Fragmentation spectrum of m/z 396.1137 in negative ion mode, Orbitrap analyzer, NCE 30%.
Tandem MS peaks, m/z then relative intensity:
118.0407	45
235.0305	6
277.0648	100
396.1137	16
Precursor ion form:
[M-H]-
What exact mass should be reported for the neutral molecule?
397.1209
Formulas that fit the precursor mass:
C18H27Cl2F2NS (+0.1 ppm), C19H19N5O3S (+0.3 ppm), C15H24FNO8S (+0.8 ppm), C21H20ClN3O3 (+4.2 ppm); 73 CHNOPSFCl formulas within 5 ppm
What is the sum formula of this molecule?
C19H19N5O3S
Fragment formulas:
277.0648 C13H13N2O3S-; 118.0407 C6H4N3-
Candidate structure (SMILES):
CC(NS(=O)(=O)c1cc2c3c(c1)CC(=O)N3CCC2)c1nnc2ccccn12
